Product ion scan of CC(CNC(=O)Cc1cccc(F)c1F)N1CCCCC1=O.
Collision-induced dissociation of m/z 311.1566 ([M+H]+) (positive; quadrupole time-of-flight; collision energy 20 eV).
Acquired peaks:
n  m/z  intensidade
1  140.1079  1.00
2  311.1574  0.49
3  139.1241  0.41
4  212.0890  0.25
5  293.1466  0.18
6  100.0763  0.02
